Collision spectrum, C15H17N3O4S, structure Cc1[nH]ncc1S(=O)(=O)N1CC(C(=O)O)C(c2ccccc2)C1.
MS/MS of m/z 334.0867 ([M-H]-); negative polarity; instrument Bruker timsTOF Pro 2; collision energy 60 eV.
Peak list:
117.071 10 C9H9-
118.029 100
119.049 13 C8H7O-
120.045 18
133.066 12 C9H9O-
144.000 24 C4H4N2O2S-
160.076 31 C10H10NO-
188.071 10
